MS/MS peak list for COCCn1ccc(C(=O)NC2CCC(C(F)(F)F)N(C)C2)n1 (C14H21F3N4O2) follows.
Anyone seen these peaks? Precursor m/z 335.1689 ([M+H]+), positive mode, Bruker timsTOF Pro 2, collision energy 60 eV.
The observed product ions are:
Large (>30%):
138.0528,166.0843
Medium (5-30%):
82.0653,95.0243,96.0810,97.0888,112.0369,153.0661
Ion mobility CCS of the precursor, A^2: 174.9
